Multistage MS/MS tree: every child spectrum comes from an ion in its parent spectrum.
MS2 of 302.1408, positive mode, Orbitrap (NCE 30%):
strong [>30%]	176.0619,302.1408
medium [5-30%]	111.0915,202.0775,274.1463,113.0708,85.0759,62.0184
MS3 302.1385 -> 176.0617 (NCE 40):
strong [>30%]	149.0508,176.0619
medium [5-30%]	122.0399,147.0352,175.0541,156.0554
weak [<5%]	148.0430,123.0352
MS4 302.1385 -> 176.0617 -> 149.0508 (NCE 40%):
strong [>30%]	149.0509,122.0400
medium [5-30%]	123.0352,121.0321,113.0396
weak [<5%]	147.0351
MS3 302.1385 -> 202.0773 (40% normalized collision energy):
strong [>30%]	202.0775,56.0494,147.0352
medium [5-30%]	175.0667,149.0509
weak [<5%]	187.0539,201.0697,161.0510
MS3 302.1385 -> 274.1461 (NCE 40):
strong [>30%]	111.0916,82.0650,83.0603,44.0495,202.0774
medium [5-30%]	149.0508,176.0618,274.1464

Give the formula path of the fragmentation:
C15H17FN5O+ -(C6H10N2O)-> C9H7FN3+ -(CHN)-> C8H6FN2+
C15H17FN5O+ -(C4H8N2O)-> C11H9FN3+
C15H17FN5O+ -(CO)-> C14H17FN5+
ADDUCT: [M+H]+
FORMULA: C15H16FN5O
SMILES: O=C1CN(C2CN(c3ncnc4ccc(F)cc34)C2)CCN1
